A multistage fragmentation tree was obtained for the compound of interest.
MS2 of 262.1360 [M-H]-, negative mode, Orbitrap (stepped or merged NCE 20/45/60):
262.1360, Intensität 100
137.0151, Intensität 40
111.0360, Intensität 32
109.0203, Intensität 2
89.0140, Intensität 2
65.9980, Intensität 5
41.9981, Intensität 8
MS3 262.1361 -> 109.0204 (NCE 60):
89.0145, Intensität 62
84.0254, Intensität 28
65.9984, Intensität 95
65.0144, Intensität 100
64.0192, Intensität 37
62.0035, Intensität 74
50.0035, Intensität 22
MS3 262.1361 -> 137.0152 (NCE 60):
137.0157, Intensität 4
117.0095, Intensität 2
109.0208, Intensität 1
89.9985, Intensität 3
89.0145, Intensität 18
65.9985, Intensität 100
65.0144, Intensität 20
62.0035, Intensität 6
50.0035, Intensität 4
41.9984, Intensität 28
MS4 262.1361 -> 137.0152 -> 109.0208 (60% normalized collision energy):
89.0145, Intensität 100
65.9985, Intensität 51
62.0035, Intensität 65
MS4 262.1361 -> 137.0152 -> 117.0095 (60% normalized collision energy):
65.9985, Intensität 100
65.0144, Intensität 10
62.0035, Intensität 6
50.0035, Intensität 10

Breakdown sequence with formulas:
C14H17FN3O- -(C9H15NO)-> C5H2FN2-
C14H17FN3O- -(C8H15N)-> C6H2FN2O- -(CO)-> C5H2FN2-
C14H17FN3O- -(C8H15N)-> C6H2FN2O- -(FH)-> C6HN2O-
{"formula": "C14H18FN3O", "smiles": "O=C(Nc1ccc(F)nc1)N1CC2CCCC(C2)C1"}
